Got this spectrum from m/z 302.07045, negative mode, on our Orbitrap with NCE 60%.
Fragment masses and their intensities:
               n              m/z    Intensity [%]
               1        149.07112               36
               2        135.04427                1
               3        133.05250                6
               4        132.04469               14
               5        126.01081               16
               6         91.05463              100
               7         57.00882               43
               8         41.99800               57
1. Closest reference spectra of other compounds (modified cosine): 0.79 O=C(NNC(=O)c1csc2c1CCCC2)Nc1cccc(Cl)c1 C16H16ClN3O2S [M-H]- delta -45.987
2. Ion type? [M-H]-
3. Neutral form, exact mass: 303.0775
4. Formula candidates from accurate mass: C10H11F2N5O4 (-0.6 ppm), C15H14ClN3O2 (+0.9 ppm), C13H10FN5O3 (+3.2 ppm); 22 CHNOPSFCl formulas within 5 ppm
5. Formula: C15H14ClN3O2
6. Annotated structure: c1cc(Cl)cc(NC(=O)NNC(=O)Cc2ccccc2)c1
